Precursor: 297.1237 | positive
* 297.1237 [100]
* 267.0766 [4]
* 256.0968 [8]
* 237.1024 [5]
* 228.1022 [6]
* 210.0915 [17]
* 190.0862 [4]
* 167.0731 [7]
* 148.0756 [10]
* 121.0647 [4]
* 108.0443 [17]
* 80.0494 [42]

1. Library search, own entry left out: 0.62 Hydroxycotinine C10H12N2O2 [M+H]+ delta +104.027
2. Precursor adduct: [M+H]+
3. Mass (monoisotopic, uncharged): 296.1161
4. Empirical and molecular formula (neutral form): C17H16N2O3
5. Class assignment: Benzenoids > Phenols > 1-hydroxy-4-unsubstituted benzenoids
6. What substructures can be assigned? phenol; alcohol; benzene ring; pyridine
7. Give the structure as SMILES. Cc1noc(C)c1-c1cc(O)cc(C(O)c2cccnc2)c1
8. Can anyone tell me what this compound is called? OXFBD04
9. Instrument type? Orbitrap ID-X
10. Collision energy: merged NCE 20/45/60
